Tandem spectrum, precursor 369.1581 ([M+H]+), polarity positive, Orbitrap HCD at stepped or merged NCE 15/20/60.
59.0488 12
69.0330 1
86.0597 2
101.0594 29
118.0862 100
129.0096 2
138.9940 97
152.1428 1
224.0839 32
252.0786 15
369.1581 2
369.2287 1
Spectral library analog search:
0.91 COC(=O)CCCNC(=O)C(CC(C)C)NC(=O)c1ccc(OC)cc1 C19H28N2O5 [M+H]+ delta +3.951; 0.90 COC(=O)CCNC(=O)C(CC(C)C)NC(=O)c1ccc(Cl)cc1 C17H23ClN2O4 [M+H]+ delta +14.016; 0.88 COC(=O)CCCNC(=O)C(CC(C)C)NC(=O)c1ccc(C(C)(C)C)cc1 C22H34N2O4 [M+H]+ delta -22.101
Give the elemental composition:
C18H25ClN2O4
Structural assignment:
COC(=O)CCCNC(=O)C(CC(C)C)NC(=O)c1ccc(Cl)cc1
